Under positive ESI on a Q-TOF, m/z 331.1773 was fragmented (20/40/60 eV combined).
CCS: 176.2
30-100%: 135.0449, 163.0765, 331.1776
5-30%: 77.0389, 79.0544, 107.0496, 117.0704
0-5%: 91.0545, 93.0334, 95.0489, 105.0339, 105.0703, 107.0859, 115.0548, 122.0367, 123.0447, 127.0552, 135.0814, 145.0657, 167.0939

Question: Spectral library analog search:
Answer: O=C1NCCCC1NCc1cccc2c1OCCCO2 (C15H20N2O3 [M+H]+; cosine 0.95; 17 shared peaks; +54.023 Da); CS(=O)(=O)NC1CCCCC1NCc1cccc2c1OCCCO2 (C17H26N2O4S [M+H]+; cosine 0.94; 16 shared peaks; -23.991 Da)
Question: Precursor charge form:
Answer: [M+H]+
Question: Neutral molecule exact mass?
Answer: 330.1692
Question: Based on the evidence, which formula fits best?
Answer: C17H22N4O3
Question: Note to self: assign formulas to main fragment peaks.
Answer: 163.0765 C10H11O2+; 135.0449 C8H7O2+; 107.0496 C7H7O+; 79.0544 C6H7+; 77.0389 C6H5+
Question: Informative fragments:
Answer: 91.0545 = benzyl/tropylium; 77.0389 = phenyl
Question: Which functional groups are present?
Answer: methoxy; tertiary amine; benzene ring; pyrrolidine
Question: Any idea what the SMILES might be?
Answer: COC1CN(Cc2cccc3c2OCCCO3)CC1c1c[nH]nn1
Question: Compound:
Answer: 4-[(3S,4S)-1-[(3,4-dihydro-2H-1,5-benzodioxepin-6-yl)methyl]-4-methoxypyrrolidin-3-yl]-1H-1,2,3-triazole
